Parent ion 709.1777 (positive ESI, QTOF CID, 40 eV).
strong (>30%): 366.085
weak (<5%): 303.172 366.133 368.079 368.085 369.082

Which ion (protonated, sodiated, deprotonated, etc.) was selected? [2M+Na]+. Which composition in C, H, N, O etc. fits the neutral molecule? C15H14ClN7O.
